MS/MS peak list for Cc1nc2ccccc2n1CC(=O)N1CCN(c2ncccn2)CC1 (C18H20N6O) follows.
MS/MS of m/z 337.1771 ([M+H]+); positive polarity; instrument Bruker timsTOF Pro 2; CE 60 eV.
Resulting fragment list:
79.030,178 (C4H3N2+) | 92.050,291 (C6H6N+) | 95.061,76 (C5H7N2+) | 96.056,199 (C4H6N3+) | 104.050,73 | 106.040,79 (C5H4N3+) | 108.056,260 (C5H6N3+) | 118.066,64 | 119.061,89 (C7H7N2+) | 120.056,141 (C6H6N3+) | 122.072,395 (C6H8N3+) | 131.061,508 (C8H7N2+) | 133.064,99 | 134.072,148 (C7H8N3+) | 135.069,64 (C6H7N4+) | 136.087,138 (C7H10N3+) | 145.077,999 (C9H9N2+) | 148.087,709 (C8H10N3+) | 162.090,65 | 173.072,96 (C10H9N2O+)
CCS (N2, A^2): 184.3
